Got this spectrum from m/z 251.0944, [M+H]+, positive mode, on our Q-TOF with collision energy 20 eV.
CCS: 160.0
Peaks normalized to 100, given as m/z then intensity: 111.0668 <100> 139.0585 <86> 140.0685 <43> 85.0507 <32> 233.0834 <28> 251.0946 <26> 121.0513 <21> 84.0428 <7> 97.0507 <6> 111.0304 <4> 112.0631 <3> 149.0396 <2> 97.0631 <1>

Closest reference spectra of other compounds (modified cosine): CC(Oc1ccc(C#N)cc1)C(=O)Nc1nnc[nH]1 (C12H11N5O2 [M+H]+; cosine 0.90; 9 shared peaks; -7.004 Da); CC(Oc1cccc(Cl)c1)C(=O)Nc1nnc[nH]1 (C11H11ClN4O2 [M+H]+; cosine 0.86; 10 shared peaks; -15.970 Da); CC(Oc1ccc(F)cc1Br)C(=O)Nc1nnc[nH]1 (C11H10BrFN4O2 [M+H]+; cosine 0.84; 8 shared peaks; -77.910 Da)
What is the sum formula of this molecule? C11H11FN4O2
Peak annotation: 233.0834 C11H10FN4O+, 111.0668 C4H7N4+, 85.0507 C2H5N4+
Which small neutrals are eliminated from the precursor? H2O (water) to 233.0834
SMILES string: CC(Oc1cccc(F)c1)C(=O)Nc1nnc[nH]1
